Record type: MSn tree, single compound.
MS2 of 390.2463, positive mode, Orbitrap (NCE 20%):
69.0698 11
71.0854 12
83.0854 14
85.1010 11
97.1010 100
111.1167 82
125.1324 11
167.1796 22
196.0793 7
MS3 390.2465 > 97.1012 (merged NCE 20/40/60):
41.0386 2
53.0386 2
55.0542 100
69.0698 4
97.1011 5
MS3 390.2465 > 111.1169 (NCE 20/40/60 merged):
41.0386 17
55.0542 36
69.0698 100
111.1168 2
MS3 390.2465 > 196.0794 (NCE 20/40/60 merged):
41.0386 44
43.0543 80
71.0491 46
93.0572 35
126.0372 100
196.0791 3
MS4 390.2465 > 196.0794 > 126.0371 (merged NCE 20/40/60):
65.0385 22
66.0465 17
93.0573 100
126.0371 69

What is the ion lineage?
C23H36NO2S+ -(C16H23NO2S)-> C7H13+
C23H36NO2S+ -(C15H21NO2S)-> C8H15+
C23H36NO2S+ -(C13H22O)-> C10H14NOS+ -(C4H6O)-> C6H8NS+
1. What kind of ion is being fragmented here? [M+H]+
2. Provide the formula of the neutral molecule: C23H35NO2S
3. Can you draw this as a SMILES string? S(C(=O)C(C)C)c1ccccc1NC(=O)C1(CC(CC)CC)CCCCC1
4. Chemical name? Dalcetrapib
